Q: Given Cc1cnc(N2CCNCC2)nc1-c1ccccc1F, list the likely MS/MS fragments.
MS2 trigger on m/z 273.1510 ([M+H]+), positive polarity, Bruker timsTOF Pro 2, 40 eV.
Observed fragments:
230.1094, 100 <C13H13FN3+>
135.0617, 10
204.0941, 9 <C11H11FN3+>
187.0675, 6 <C11H8FN2+>
133.0456, 5
188.0877, 4
256.1253, 4 <C15H15FN3+>
189.0839, 4 <C11H10FN2+>
115.0551, 4
203.0989, 3
107.0614, 3
167.0610, 3 <C11H7N2+>
228.0941, 3 <C13H11FN3+>
134.0719, 2 <C7H8N3+>
140.0501, 2
160.0565, 2
CCS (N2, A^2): 162.3
